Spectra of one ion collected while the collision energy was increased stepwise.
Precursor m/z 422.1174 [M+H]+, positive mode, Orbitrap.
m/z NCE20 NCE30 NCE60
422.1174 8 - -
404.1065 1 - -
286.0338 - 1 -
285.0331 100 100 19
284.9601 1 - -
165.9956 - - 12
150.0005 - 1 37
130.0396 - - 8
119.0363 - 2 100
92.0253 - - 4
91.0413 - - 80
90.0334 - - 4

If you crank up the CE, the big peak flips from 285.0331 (C14H9N2O3S+) to 119.0363 (C7H5NO+).
Fragments: 285.0331 C14H9N2O3S+; 165.9956 C7H4NO2S+; 150.0005 C7H4NOS+; 119.0363 C7H5NO+; 91.0413 C6H5N+
Formula: C22H19N3O4S
Smiles: CCOc1ccccc1NC(=O)c1cccc(NS(=O)(=O)c2ccc(C#N)cc2)c1
